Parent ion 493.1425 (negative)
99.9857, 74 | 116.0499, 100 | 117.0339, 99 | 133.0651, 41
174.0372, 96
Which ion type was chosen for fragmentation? [M-H]-. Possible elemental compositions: C28H27ClO6 (+0.3 ppm), C26H26N2O6S (-2.8 ppm), C22H36ClO4PS2 (+3.4 ppm), C32H24F2OS (-3.7 ppm), C19H32ClN4O5PS (-4.4 ppm); 210 CHNOPSFCl formulas within 5 ppm. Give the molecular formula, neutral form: C26H26N2O6S. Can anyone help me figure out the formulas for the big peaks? 117.0339 C8H5O-, 116.0499 C8H6N-, 99.9857 C3H2NOS-. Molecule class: Organic acids and derivatives > Carboxylic acids and derivatives > Amino acids, peptides, and analogues. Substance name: Carindacillin. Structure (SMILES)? CC1(C)SC2C(NC(=O)C(C(=O)Oc3ccc4c(c3)CCC4)c3ccccc3)C(=O)N2C1C(=O)O. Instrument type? Orbitrap ID-X. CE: NCE 60%.
